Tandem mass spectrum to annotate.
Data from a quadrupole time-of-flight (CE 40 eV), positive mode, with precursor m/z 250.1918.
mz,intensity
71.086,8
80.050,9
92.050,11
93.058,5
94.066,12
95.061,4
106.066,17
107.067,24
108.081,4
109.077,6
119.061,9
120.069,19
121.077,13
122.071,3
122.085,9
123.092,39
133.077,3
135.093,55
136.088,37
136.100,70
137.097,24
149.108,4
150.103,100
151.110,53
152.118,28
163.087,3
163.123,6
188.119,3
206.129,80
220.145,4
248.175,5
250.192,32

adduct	[M+H]+
formula	C14H23N3O
rdbe	5
groups	amide, aniline nitrogen, pyridine
smiles	CCC(CC)C(=O)NCc1ccnc(N(C)C)c1
